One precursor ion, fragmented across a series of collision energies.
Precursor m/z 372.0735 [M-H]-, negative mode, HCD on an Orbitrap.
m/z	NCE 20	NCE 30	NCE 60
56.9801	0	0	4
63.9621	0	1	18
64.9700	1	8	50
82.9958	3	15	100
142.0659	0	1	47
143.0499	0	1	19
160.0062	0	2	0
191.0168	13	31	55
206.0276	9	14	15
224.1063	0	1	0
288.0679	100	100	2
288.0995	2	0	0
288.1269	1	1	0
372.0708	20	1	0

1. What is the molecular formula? C19H19NO3S2
2. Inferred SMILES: O=S(=O)(NCC(O)(c1cccs1)C1CC1)c1cccc2ccccc12
